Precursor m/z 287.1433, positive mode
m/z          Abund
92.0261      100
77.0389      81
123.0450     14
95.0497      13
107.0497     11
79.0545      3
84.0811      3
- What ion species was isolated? [M+H]+
- Candidate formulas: C8H17F3N6O2 (-1.7 ppm), C13H22N2O3S (+3.2 ppm), C15H23ClO3 (+8.6 ppm); 27 CHNOPSFCl formulas within 10 ppm
- From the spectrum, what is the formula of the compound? C13H22N2O3S
- Report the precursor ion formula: C13H23N2O3S+
- Putative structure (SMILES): CCC(N)(CC)CNS(=O)(=O)c1ccc(OC)cc1
- MS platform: Bruker timsTOF Pro 2
- Energy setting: 60 eV
- CCS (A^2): 169.0
